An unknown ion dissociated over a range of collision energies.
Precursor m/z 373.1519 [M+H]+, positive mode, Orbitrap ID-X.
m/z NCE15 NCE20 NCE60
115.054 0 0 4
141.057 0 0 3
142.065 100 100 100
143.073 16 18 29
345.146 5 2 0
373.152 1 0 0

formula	C19H16N8O
smiles	c1ccc2cc(Cn3nnc4ncc(-c5cnn(CCO)c5)nc43)ccc2n1
